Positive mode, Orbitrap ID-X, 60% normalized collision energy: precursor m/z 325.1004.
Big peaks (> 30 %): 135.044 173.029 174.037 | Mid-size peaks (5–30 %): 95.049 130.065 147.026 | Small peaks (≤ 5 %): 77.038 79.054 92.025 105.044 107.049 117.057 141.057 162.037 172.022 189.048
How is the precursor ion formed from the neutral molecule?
[M+H]+
What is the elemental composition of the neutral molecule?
C18H16N2O2S
Give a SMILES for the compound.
COc1ccccc1C(=O)NCc1cccnc1-c1cccs1
